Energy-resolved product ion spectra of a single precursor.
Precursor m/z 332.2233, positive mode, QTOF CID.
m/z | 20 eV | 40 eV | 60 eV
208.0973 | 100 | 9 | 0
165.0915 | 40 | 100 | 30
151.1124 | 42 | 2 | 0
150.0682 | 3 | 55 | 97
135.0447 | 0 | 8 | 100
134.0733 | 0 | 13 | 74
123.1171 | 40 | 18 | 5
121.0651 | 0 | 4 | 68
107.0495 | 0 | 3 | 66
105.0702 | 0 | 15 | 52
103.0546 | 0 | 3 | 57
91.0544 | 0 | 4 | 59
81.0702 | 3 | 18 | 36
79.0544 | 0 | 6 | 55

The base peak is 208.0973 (C11H14NO3+) when the collision energy is low and 135.0447 (C8H7O2+) when it is high.
How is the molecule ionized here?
[M+H]+
Major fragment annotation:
208.0973 C11H14NO3+; 165.0915 C10H13O2+; 151.1124 C10H15O+; 150.0682 C9H10O2+; 135.0447 C8H7O2+; 134.0733 C9H10O+; 123.1171 C9H15+; 121.0651 C8H9O+
Provide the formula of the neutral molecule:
C20H29NO3
Resolved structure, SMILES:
COc1ccc(CCNC(=O)C2C(C=C(C)C)C2(C)C)cc1OC
